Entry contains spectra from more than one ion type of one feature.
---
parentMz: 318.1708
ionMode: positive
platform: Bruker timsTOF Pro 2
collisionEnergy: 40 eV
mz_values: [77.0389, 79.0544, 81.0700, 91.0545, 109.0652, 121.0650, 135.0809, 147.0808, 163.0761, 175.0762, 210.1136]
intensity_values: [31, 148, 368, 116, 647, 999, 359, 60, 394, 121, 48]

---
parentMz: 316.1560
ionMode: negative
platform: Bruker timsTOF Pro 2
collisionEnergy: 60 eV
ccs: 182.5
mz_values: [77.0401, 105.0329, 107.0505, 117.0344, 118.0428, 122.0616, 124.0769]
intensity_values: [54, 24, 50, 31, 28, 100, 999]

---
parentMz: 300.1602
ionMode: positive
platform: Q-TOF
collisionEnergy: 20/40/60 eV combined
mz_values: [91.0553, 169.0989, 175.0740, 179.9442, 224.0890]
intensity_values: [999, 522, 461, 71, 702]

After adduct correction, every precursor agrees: 317.1635 from 318.1708 as [M+H]+; 317.1633 from 316.1560 as [M-H]-; 317.1635 from 300.1602 as [M+H-H2O]+.
{"formula": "C18H23NO4", "fragments": "from the [M+H]+ precursor, 163.0761 C10H11O2+; 135.0809 C9H11O+; 121.0650 C8H9O+; 109.0652 C7H9O+; 81.0700 C6H9+", "smiles": "COc1ccccc1CC(CNC(=O)C1C2CCCC21)C(=O)O"}
